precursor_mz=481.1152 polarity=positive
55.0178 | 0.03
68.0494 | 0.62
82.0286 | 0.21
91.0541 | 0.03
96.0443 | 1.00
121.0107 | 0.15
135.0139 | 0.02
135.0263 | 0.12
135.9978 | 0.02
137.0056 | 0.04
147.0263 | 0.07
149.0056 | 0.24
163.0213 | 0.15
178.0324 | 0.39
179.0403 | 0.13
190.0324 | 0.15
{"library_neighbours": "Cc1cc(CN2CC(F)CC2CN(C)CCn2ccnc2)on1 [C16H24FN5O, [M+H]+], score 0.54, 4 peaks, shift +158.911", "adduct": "[M+H]+", "candidate_formulas": "C21H19F3N4O4S (0.0 ppm), C18H24Cl2F2N6OS (+0.4 ppm), C17H18FN8O6P (+1.7 ppm); 227 CHNOPSFCl formulas within 5 ppm", "formula": "C21H19F3N4O4S", "fragments": "137.0056 C7H5OS+; 135.0263 C8H7S+; 121.0107 C7H5S+; 96.0443 C5H6NO+; 82.0286 C4H4NO+; 68.0494 C4H6N+", "groups": "amide; aniline nitrogen; nitro; thioether; benzene ring; trifluoromethyl", "smiles": "Cc1cc(CSc2ccccc2C(=O)NCCNc2ccc(C(F)(F)F)cc2[N+](=O)[O-])on1", "instrument": "Orbitrap ID-X", "collision_energy": "NCE 60%"}
